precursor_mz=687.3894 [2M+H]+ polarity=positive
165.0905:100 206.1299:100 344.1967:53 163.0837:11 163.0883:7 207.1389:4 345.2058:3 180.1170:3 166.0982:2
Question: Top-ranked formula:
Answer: C19H25N3O3
Question: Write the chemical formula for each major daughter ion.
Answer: 344.1967 C19H26N3O3+; 206.1299 C11H16N3O+; 165.0905 C10H13O2+; 163.0883 C9H11N2O+
Question: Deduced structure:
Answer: COc1ccc(C(C)NC(=O)NCCc2ccc(C)nc2)c(OC)c1
Question: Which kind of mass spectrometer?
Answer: Bruker timsTOF Pro 2
Question: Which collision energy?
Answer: 40 eV
Question: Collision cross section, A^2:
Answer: 252.6
